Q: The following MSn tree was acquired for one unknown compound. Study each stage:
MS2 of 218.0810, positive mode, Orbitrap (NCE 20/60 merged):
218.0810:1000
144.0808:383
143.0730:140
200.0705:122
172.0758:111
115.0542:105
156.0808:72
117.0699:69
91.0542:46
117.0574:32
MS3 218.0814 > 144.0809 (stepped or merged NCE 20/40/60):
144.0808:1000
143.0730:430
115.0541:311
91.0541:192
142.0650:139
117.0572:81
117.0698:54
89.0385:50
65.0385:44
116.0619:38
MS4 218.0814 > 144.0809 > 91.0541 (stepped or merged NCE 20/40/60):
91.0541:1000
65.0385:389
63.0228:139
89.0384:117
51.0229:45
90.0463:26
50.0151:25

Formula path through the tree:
C12H12NO3+ -(C2H2O3)-> C10H10N+ -(C3H3N)-> C7H7+
Identify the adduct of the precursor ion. [M+H]+. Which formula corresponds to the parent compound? C12H11NO3. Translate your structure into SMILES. Cc1cc(C)c2[nH]cc(C(=O)O)c(=O)c2c1.
